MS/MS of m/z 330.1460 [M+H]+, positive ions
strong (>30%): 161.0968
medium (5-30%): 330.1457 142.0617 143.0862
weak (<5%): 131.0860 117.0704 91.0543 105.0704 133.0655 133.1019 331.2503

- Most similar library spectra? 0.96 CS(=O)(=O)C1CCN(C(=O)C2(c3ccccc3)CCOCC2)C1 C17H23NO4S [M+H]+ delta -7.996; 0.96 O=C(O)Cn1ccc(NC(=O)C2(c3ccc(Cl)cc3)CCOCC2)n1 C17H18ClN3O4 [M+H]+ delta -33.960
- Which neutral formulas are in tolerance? C14H20FN3O5 (+0.1 ppm), C17H19N3O4 (+3.5 ppm), C14H21ClFN5O (-9.5 ppm); 46 CHNOPSFCl formulas within 10 ppm
- Neutral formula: C17H19N3O4
- Calculated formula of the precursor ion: C17H20N3O4+
- Key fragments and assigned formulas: 161.0968 C11H13O+; 143.0862 C11H11+; 142.0617 C5H8N3O2+; 131.0860 C10H11+; 117.0704 C9H9+; 91.0543 C7H7+
- The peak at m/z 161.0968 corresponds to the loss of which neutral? C6H7N3O3
- Elucidated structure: O=C(O)Cn1ccc(NC(=O)C2(c3ccccc3)CCOCC2)n1
- MS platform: Bruker timsTOF Pro 2
- Collision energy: 20 eV
